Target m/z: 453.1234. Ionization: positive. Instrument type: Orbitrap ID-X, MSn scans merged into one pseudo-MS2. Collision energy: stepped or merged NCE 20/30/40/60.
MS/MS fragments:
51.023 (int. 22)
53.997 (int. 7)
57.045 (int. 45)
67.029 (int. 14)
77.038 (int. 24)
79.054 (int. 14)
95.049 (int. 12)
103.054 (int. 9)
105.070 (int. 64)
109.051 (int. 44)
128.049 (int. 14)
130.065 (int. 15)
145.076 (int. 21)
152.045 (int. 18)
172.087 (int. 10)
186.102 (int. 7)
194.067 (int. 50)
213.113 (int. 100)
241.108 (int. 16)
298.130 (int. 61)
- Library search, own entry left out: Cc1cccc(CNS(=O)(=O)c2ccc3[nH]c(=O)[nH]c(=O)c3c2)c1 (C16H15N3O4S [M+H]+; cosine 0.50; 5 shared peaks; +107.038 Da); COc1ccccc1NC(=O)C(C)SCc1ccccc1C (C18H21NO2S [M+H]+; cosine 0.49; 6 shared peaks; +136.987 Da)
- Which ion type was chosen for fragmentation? [M+H]+
- Formula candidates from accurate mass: C22H18ClFN6O2 (-0.6 ppm), C21H28Cl2F2O2S (+1.4 ppm), C16H27F3O7S2 (+2.4 ppm), C25H25ClN2S2 (+3.0 ppm), C28H21O4P (-3.6 ppm); 165 CHNOPSFCl formulas within 5 ppm
- Predicted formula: C22H18ClFN6O2
- Annotated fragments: 105.070 C8H9+; 103.054 C8H7+; 79.054 C6H7+; 77.038 C6H5+
- Diagnostic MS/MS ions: 77.038 = phenyl
- How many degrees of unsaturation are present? 16
- Top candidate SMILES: Cn1c(=O)c2c(n(C)c1=O)n1c(-c3c(F)cccc3Cl)nnc1n2CCc1ccccc1
